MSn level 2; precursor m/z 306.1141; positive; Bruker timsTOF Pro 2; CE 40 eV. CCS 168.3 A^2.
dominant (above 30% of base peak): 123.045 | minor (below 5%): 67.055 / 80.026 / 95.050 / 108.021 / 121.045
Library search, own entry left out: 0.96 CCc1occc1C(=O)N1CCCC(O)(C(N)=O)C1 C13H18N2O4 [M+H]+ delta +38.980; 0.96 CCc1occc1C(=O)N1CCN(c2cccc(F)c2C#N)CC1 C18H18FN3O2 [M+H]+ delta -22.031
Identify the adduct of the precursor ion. [M+H]+
Neutral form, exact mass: 305.1063
Candidate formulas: C7H18F2N5O4P (+1.2 ppm), C16H16FNO4 (+1.6 ppm), C13H17F2NO5 (-2.1 ppm), C12H15N7OS (+3.1 ppm), C11H22F3NOS2 (-8.7 ppm); 44 CHNOPSFCl formulas within 10 ppm
Formula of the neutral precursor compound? C16H16FNO4
Which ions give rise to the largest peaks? 123.045 C7H7O2+
List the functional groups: carboxylic acid; amide; benzene ring; furan; aryl fluoride
Molecular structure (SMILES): CCc1occc1C(=O)NCC(C(=O)O)c1ccc(F)cc1
What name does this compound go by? 3-[(2-ethylfuran-3-yl)formamido]-2-(4-fluorophenyl)propanoic acid
